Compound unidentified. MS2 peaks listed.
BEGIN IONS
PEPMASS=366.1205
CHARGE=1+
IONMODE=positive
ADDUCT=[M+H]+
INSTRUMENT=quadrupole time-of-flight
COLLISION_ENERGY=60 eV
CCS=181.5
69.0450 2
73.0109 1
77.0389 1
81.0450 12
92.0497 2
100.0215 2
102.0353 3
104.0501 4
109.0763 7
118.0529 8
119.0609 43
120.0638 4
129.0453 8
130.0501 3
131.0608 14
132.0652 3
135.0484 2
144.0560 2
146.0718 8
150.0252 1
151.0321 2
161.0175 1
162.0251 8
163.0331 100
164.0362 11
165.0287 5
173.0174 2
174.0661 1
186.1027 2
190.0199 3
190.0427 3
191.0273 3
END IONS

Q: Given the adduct [M+H]+, what is the neutral mass? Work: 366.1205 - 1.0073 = 365.1132 Da.
99 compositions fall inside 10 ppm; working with C16H17F2N5OS (+2.8 ppm; RDBE 10).
Fragment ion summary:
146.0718 C8H8N3+, loss of C8H10F2N2OS
131.0608 C8H7N2+, loss of C8H11F2N3OS
129.0453 C8H5N2+, loss of C8H13F2N3OS
109.0763 C6H9N2+, loss of C10H9F2N3OS
81.0450 C4H5N2+, loss of C12H13F2N3OS
Possible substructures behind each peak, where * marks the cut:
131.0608 *Cn1c(*)nc2ccccc21
129.0453 *Cn1c(*)nc2ccccc21
109.0763 *C(C)Cn1cccn1
81.0450 *Cn1cccn1
Answer: C16H17F2N5OS, CC(Cn1cccn1)NC(=O)Cn1c(SC(F)F)nc2ccccc21
